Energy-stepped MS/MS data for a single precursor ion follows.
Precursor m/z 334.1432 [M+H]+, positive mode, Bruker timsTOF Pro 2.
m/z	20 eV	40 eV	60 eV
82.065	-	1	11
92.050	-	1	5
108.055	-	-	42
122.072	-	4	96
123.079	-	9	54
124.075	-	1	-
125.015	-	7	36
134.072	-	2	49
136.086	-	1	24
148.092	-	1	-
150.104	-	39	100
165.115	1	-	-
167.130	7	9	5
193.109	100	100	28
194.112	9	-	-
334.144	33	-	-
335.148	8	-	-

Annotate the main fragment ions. 136.086 C7H10N3+, 134.072 C7H8N3+, 125.015 C7H6Cl+, 108.055 C5H6N3+, 82.065 C5H8N+. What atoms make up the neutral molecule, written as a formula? C16H20ClN5O. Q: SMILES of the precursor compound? Cn1cnnc1C1CCN(C(=O)NCc2ccccc2Cl)CC1.
